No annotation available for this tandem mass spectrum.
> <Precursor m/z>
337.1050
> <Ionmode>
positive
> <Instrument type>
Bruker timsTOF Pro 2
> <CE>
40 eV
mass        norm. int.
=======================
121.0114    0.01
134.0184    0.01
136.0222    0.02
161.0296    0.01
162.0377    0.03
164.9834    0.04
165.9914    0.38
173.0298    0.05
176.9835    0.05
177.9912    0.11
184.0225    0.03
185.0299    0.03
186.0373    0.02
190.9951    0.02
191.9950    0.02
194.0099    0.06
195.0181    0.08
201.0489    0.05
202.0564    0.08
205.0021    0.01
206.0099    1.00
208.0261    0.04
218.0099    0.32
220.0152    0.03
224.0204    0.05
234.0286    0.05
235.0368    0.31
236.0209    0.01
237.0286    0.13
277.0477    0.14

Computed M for [M+H]+: 337.1050 - 1.0073 = 336.0977
93 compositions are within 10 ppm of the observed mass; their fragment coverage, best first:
C16H20N2O2S2 +3.3 ppm, 99%
C12H17FN2O8 +2.5 ppm, 93%
C10H19F3N2O5S +3.1 ppm, 93%
C8H13F5N6O3 +2.4 ppm, 70%
C8H22ClN4O6P +3.5 ppm, 66%
Alternative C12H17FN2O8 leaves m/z 161.0296 unexplained; C16H20N2O2S2 annotates it as C9H7NS+.
Record: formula C16H20N2O2S2; mass accuracy +3.3 ppm; RDBE 8; chosen by fragment support.
Taking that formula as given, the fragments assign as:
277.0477 C13H13N2OS2+, loss of C3H8O
237.0286 C11H11NOS2+, loss of C5H10NO
235.0368 C11H11N2S2+, loss of C5H10O2
218.0099 C11H8NS2+, loss of C5H13NO2
206.0099 C10H8NS2+, loss of C6H13NO2
Interpreted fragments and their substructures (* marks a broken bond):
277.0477 *Cc1nc(-c2cc3c(s2)CCN(C(C)=O)C3)cs1
237.0286 *c1cc(-c2csc(COC(C)C)n2)sc1*
235.0368 *Cc1nc(-c2cc3c(s2)CCN(*)C3)cs1
Matched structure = 1-(2-{2-[(propan-2-yloxy)methyl]-1,3-thiazol-4-yl}-4H,5H,6H,7H-thieno[3,2-c]pyridin-5-yl)ethan-1-one, C16H20N2O2S2, CC(=O)N1CCc2sc(-c3csc(COC(C)C)n3)cc2C1
